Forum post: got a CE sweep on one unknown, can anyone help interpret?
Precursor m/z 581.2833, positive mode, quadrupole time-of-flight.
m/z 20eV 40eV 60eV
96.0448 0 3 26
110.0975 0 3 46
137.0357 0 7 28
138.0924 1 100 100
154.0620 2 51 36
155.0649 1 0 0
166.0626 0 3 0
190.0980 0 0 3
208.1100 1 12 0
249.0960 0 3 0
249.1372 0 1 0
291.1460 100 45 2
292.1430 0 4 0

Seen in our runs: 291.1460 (C14H19N4O3+) tops the low-energy scan, 138.0924 (C8H12NO+) tops the high-energy scan.
Give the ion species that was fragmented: [2M+H]+
Product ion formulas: 291.1460 C14H19N4O3+; 154.0620 C6H8N3O2+; 138.0924 C8H12NO+; 137.0357 C6H5N2O2+; 110.0975 C7H12N+; 96.0448 C5H6NO+
MolecularFormula: C14H18N4O3
SMILES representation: COc1cnc(C(=O)NC2CC(=O)N(C3CC3C)C2)nc1
